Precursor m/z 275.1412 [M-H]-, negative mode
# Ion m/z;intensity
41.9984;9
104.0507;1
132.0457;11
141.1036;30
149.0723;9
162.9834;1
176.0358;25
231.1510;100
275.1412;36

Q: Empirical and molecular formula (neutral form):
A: C15H20N2O3
Q: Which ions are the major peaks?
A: 231.1510 C14H19N2O-, 176.0358 C9H6NO3-, 141.1036 C7H13N2O-, 132.0457 C8H6NO-, 41.9984 CNO-
Q: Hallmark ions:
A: 41.9984 = cyanate
Q: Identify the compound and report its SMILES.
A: CC1(C)CCCN1C(=O)NCc1cccc(C(=O)O)c1
Q: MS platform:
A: Orbitrap ID-X
Q: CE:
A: 30% (normalized)
